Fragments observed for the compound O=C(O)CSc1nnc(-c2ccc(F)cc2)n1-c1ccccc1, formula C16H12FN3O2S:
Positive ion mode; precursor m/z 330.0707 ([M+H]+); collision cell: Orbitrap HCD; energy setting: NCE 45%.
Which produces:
No. & m/z & height & ion \\
1 & 330.0707 & 27 & C16H13FN3O2S+ \\
2 & 271.0576 & 15 &  \\
3 & 270.0499 & 100 & C14H9FN3S+ \\
4 & 198.0713 & 12 &  \\
5 & 177.0459 & 17 &  \\
6 & 150.0245 & 7 &  \\
7 & 149.0509 & 37 &  \\
8 & 149.0167 & 10 &  \\
9 & 123.0239 & 48 &  \\
10 & 122.0399 & 32 &  \\
11 & 121.0447 & 43 &  \\
12 & 86.0963 & 9 &  \\
